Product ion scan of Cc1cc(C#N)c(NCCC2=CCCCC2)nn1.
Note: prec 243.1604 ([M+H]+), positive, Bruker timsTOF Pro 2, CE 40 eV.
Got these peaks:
strong (>30%): 135.0672 147.0670
medium (5-30%): 67.0546 81.0701 109.1014 119.0482 120.0560
Collision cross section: 157.4
